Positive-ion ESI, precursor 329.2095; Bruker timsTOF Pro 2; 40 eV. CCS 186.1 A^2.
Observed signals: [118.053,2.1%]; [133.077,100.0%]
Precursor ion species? [M+H]+
Anyone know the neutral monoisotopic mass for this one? 328.2012
Candidate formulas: C16H28F4O2 (-1.0 ppm), C9H26ClFN10 (+2.4 ppm), C17H24N6O (+3.2 ppm), C19H30F2S (-4.3 ppm); 24 CHNOPSFCl formulas within 10 ppm
Assigned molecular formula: C17H24N6O
What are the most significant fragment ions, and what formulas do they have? 133.077 C8H9N2+
In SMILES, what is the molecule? C1(NCc2cc(C#N)n(C)c2C)CCCCC1n1cc(CO)nn1
